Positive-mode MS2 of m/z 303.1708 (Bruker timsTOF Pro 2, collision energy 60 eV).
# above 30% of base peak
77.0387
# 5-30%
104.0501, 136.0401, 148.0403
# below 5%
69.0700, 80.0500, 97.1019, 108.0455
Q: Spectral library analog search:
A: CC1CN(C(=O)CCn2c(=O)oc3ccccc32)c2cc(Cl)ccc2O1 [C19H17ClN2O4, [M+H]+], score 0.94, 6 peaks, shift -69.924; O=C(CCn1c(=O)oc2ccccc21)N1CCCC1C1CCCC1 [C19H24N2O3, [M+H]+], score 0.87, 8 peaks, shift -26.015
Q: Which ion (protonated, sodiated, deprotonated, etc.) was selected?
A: [M+H]+
Q: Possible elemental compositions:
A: C10H22N8OS (-0.7 ppm), C17H22N2O3 (+1.6 ppm), C13H26F3O2P (+4.2 ppm), C12H23ClN6O (+4.4 ppm), C10H19FN8O2 (+6.7 ppm); 21 CHNOPSFCl formulas within 10 ppm
Q: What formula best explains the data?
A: C17H22N2O3
Q: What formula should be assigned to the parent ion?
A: C17H23N2O3+
Q: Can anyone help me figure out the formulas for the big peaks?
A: 148.0403 C8H6NO2+; 136.0401 C7H6NO2+; 104.0501 C7H6N+; 77.0387 C6H5+
Q: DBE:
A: 8
Q: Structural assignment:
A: C(=O)(CCn1c(=O)oc2ccccc21)NC1CCCCC1C
